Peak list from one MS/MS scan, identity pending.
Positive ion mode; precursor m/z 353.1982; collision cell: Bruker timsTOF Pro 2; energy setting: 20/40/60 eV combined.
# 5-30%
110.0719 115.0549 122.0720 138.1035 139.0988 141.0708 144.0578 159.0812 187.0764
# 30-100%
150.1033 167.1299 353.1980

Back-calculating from [M+H]+, 353.1982 - 1.0073 yields a neutral mass of 352.1909 Da.
Got 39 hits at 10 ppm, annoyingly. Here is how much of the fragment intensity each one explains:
C17H25FN4O3 -0.4 ppm, 100%
C10H25FN10OS -2.4 ppm, 97%
C20H24N4O2 +2.8 ppm, 100%
C10H22F2N10O2 +4.0 ppm, 97%
C17H28N4O2S -6.7 ppm, 100%
Result: C20H24N4O2 (+2.8 ppm, RDBE 11). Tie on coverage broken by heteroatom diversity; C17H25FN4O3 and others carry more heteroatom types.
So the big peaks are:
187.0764 C12H11O2+, loss of C8H14N4
167.1299 C8H15N4+, loss of C12H10O2
150.1033 C8H12N3+, loss of C12H13NO2
141.0708 C11H9+, loss of C9H16N4O2
139.0988 C6H11N4+, loss of C14H14O2
122.0720 C6H8N3+, loss of C14H17NO2
110.0719 C5H8N3+, loss of C15H17NO2
Candidate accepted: C(NC(=O)C1CC12CCOc1ccccc12)c1nnc(C2CCC2)n1C, C20H24N4O2.
